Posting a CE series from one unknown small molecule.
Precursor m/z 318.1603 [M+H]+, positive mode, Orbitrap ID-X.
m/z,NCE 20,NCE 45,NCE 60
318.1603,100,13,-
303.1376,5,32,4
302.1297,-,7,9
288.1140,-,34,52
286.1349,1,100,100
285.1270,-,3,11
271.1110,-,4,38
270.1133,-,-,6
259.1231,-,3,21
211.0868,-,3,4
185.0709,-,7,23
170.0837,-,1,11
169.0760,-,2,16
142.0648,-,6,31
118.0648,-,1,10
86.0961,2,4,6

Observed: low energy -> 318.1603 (C20H20N3O+) base peak; high energy -> 286.1349 (C19H16N3+) base peak.
formula: C20H19N3O
smiles: COc1cc(=C2C=c3ccccc3=N2)[nH]c1=Cc1[nH]c(C)cc1C
name: Obatoclax
